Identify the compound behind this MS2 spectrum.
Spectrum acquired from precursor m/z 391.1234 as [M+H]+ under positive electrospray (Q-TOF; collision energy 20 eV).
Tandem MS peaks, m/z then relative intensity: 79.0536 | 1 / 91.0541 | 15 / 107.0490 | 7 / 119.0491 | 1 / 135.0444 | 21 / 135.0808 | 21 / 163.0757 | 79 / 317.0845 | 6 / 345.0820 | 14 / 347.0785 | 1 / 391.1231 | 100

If [M+H]+ is correct, the neutral compound is 391.1234 - 1.0073 = 390.1161 Da.
156 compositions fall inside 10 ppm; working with C21H18N4O2S (+2.8 ppm; RDBE 15).
Fragment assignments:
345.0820 C19H13N4OS+, loss of ethanol (C2H6O)
163.0757 C10H11O2+, loss of C11H8N4S
135.0808 C9H11O+, loss of C12H8N4OS
135.0444 C8H7O2+, loss of C13H12N4S
91.0541 C7H7+, loss of C14H12N4O2S; benzyl/tropylium
Fragmentation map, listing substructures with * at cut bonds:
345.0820 *C(=O)C(Sc1ncnc2c1cnn2-c1ccccc1)c1ccccc1
163.0757 *C(C(=O)OCC)c1ccccc1
135.0444 *OC(=O)C(*)c1ccccc1
91.0541 *C(*)c1ccccc1
Correct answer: CCOC(=O)C(Sc1ncnc2c1cnn2-c1ccccc1)c1ccccc1 with formula C21H18N4O2S
